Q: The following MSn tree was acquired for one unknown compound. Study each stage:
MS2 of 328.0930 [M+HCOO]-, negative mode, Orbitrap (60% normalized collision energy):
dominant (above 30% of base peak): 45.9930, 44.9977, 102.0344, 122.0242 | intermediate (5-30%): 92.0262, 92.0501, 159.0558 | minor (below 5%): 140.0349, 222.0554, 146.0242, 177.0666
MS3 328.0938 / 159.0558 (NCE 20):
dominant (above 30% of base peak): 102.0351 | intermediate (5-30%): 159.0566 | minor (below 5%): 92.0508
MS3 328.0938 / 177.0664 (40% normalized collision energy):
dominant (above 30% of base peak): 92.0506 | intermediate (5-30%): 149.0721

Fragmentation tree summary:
C16H14N3O5-, minus C7H7NO4 gives C9H7N2O-
C16H14N3O5-, minus C7H5NO3 gives C9H9N2O2-
1. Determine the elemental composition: C15H13N3O3
2. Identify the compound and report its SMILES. CN1C(=O)c2ccccc2NC1c1ccc([N+](=O)[O-])cc1
